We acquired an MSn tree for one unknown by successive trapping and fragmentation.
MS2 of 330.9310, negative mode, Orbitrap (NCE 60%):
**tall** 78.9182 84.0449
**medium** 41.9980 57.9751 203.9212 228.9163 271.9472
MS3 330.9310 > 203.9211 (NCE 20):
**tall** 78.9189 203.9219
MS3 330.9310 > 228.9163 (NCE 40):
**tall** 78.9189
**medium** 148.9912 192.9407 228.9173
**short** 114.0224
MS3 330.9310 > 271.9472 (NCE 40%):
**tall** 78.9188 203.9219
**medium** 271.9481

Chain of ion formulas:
C11H9BrClN2OS- -(C5H5NOS)-> C6H4BrClN-
C11H9BrClN2OS- -(CHNS)-> C10H8BrClNO-
Q: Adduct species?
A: [M-H]-
Q: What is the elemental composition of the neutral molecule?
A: C11H10BrClN2OS
Q: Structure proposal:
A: O=C(NC(=S)Nc1ccc(Br)c(Cl)c1)C1CC1
